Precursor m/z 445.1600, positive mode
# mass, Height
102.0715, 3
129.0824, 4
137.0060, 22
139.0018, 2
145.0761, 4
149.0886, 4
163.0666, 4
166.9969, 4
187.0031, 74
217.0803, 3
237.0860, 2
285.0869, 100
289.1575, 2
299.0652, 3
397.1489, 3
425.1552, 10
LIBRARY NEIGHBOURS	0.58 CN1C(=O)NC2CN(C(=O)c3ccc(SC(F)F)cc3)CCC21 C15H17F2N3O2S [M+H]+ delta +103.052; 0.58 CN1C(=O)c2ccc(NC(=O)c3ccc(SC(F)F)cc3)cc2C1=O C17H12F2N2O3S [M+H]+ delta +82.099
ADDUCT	[M+H]+
CANDIDATE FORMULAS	C17H31Cl2FN4O2S (-0.4 ppm), C21H22F2N6OS (-3.7 ppm), C24H18F2N6O (+3.8 ppm), C13H24ClF3N10S (-4.4 ppm); 125 CHNOPSFCl formulas within 5 ppm
FORMULA	C21H22F2N6OS
FRAGMENTS	285.0869 C13H15F2N2OS+; 187.0031 C8H5F2OS+; 137.0060 C7H5OS+
SMILES	Cc1ccc(-n2nnnc2CN2CCN(C(=O)c3ccccc3SC(F)F)CC2)cc1
INSTRUMENT	Orbitrap ID-X
COLLISION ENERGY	NCE 15/20/60 merged
